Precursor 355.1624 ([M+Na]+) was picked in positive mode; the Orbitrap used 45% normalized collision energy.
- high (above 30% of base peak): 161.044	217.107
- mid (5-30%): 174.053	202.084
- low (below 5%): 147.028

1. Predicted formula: C18H24N2O4
2. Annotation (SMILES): Cc1c(OCC(=O)NCc2ccco2)c(=O)ccn1CCC(C)C
